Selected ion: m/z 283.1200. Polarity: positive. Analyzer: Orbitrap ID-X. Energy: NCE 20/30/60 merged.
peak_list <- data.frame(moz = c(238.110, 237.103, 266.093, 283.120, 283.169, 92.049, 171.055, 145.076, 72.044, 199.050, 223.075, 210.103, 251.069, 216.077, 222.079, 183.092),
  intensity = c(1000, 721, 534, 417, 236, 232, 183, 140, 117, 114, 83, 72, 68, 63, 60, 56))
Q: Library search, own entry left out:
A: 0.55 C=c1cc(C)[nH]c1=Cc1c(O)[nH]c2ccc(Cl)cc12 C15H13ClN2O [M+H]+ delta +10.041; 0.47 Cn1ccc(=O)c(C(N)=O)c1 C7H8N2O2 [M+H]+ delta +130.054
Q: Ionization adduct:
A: [M+H]+
Q: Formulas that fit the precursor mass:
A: C8H14N10S (+1.3 ppm), C12H23FO2S2 (+1.3 ppm), C13H19N2O3P (-2.1 ppm), C15H14N4O2 (+3.7 ppm), C7H15F5N4O2 (+4.3 ppm); 13 CHNOPSFCl formulas within 5 ppm
Q: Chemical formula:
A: C15H14N4O2
Q: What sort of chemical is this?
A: Indoles and derivatives / Indolines
Q: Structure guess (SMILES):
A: CC(=C1C(=O)Nc2ccc(NC(N)=O)cc21)c1ccc[nH]1
